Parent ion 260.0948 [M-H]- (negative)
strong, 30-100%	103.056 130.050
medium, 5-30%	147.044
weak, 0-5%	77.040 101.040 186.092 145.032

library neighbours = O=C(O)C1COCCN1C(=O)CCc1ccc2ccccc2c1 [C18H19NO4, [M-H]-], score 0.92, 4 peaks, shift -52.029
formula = C14H15NO4
precursor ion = C14H14NO4-
smiles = C1OCCN(C(=O)C2Cc3ccccc32)C1C(=O)O
name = 4-{bicyclo[4.2.0]octa-1,3,5-triene-7-carbonyl}morpholine-3-carboxylic acid
instrument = Bruker timsTOF Pro 2
collision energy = 40 eV
ccs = 162.2
